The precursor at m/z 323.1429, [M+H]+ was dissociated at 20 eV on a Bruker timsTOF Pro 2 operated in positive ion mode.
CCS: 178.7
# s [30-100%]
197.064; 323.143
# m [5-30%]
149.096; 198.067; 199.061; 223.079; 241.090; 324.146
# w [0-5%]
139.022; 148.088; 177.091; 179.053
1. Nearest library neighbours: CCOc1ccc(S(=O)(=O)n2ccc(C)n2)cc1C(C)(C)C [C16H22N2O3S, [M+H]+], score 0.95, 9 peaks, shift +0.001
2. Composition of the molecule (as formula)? C16H22N2O3S
3. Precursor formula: C16H23N2O3S+
4. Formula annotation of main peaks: 241.090 C12H17O3S+; 197.064 C10H13O2S+; 149.096 C10H13O+
5. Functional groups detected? benzene ring; imidazole
6. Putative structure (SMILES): c1(OCC)ccc(S(=O)(=O)n2cnc(C)c2)cc1C(C)(C)C
